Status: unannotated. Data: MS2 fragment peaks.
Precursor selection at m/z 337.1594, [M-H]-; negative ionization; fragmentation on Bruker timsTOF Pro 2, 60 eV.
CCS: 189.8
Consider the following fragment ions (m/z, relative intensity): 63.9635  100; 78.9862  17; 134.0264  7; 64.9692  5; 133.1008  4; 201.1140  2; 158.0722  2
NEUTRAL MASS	338.1664
PRECURSOR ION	C17H25N2O3S-
FRAGMENTS	134.0264 C4H8NO2S-, 133.1008 C10H13-, 78.9862 CH3O2S-, 63.9635 O2S-
FORMULA	C17H26N2O3S
RDBE	6
GROUPS	urea, benzene ring
SMILES	CC(NC(=O)N1CCS(=O)(=O)CC1)c1ccc(C(C)(C)C)cc1
